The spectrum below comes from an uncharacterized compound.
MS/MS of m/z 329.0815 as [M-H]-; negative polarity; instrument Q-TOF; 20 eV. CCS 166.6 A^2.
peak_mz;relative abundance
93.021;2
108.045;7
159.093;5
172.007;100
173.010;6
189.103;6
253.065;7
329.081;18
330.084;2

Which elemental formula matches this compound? C13H18N2O6S
Which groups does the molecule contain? carboxylic acid, methoxy, sulfonamide, pyridine, pyrrolidine
Predicted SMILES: COCC1(C(=O)O)CCCN1S(=O)(=O)c1cncc(OC)c1
